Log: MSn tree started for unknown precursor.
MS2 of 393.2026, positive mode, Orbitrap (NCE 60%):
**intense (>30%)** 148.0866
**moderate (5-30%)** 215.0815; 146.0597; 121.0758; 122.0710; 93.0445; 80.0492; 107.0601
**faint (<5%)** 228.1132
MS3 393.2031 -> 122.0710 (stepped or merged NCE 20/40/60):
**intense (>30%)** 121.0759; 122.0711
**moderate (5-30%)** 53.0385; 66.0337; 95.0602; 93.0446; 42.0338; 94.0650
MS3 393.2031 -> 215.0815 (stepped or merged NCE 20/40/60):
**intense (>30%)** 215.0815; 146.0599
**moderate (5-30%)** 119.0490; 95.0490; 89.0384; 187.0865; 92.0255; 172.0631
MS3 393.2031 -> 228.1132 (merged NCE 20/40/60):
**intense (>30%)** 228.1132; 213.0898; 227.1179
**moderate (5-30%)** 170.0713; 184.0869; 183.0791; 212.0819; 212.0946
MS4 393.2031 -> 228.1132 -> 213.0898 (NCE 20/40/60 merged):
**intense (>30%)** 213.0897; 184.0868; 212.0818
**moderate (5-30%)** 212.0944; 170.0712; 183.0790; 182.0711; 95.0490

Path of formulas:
C21H25N6O2+ -(C15H17N3O2)-> C6H8N3+
C21H25N6O2+ -(C9H14N4)-> C12H11N2O2+
C21H25N6O2+ -(C8H11N3O)-> C13H14N3O+ -(CH3)-> C12H11N3O+
{"adduct": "[M+H]+", "formula": "C21H24N6O2", "smiles": "COc1cccc(-c2cc(C(=O)N(C)C3CN(c4ccc(C)nn4)C3)n(C)n2)c1"}
